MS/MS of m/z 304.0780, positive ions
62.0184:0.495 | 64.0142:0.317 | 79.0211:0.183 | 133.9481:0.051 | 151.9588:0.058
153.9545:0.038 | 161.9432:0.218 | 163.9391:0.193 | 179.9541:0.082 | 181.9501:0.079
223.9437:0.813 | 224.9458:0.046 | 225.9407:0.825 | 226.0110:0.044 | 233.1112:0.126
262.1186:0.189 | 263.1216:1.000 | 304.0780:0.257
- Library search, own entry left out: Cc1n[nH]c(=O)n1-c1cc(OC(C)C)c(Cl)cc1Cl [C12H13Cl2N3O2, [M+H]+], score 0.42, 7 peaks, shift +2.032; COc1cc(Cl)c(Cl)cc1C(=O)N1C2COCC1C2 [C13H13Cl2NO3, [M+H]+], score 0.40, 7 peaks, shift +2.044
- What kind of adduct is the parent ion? [M+H-H2O]+
- Neutral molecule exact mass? 321.0813
- Predicted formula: C16H13F2NO4
- Which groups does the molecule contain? carboxylic acid, amide, methoxy, benzene ring, aryl fluoride
- Structure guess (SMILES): c1c(F)ccc(F)c1C(=O)NCc1ccc(C(=O)O)c(OC)c1
- Which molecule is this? 4-{[(2,5-difluorophenyl)formamido]methyl}-2-methoxybenzoic acid
- Which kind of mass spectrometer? Orbitrap ID-X
- Collision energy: 20% (normalized)
